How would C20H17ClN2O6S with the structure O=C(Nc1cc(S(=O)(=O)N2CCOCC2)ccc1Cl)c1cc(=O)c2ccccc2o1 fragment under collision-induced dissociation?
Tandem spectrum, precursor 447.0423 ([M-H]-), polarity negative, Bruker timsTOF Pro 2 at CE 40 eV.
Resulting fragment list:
intense (>30%) at m/z 145.0295.
moderate (5-30%) at m/z 151.9896, 215.9528.
faint (<5%) at m/z 167.9843, 297.0193, 301.0063, 447.0472.
CCS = 204.3
